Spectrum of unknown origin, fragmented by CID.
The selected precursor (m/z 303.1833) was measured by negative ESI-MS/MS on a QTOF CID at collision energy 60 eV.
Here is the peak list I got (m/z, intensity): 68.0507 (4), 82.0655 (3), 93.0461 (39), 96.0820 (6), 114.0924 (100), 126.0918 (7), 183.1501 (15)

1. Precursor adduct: [M-H]-
2. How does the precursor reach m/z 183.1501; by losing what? C6H4N2O
3. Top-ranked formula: C16H24N4O2
4. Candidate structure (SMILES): CC(C)CNC(=O)C1CCCN(C(=O)Nc2ccncc2)C1
